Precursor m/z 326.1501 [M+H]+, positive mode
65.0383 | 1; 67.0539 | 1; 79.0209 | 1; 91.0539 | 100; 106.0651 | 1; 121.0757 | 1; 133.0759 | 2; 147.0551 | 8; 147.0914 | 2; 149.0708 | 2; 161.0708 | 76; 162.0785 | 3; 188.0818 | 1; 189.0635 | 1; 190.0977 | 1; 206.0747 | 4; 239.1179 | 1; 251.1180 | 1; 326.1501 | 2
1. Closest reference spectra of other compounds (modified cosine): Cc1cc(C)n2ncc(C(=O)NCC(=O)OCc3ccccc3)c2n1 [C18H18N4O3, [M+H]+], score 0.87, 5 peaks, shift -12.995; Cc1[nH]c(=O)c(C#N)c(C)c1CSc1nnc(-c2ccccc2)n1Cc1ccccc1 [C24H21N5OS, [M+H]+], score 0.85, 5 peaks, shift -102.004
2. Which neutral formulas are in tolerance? C18H19N3O3 (+0.6 ppm), C13H22F3N3OS (-2.3 ppm), C14H23F3NO2P (+3.0 ppm), C13H20ClN7O (+3.2 ppm), C16H24NO4P (-4.5 ppm); 19 CHNOPSFCl formulas within 5 ppm
3. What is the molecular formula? C18H19N3O3
4. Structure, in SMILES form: Cn1nccc1-c1ccc(CNC(=O)COCc2ccccc2)o1
5. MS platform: Orbitrap ID-X
6. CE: NCE 45
